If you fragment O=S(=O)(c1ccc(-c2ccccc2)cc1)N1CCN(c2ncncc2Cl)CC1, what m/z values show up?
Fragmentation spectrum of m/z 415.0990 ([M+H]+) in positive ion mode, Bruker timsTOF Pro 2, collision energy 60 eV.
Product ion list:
major (30-100%): 122.072, 136.088 [C7H10N3+], 142.018 [C5H5ClN3+], 144.033 [C5H7ClN3+], 152.063 [C12H8+], 153.070 [C12H9+], 156.033 [C6H7ClN3+]. moderate (5-30%): 113.999, 115.006 [C4H4ClN2+], 129.022, 130.018 [C4H5ClN3+], 134.072 [C7H8N3+], 135.080, 154.018 [C6H5ClN3+], 163.099, 197.060.
